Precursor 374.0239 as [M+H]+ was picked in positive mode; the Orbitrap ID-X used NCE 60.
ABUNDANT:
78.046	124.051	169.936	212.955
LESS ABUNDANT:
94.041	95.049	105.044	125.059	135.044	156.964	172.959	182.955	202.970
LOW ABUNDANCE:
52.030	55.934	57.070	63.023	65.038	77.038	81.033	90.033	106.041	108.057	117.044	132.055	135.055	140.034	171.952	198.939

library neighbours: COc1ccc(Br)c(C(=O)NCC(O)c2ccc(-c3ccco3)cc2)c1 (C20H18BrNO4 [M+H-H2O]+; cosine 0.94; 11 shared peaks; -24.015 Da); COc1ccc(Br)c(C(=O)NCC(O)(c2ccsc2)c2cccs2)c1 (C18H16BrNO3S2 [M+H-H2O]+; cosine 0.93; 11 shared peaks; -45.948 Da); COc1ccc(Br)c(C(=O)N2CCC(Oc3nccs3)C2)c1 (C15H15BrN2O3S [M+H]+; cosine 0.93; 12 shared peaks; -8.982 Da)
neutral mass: 373.0174
formula: C15H12BrN5O2
fragments: 212.955 C8H6BrO2+; 172.959 C6H6BrO+; 78.046 C6H6+
groups: amide; methoxy; benzene ring; aryl bromide
smiles: COc1ccc(Br)c(C(=O)Nc2cccc(-c3nn[nH]n3)c2)c1
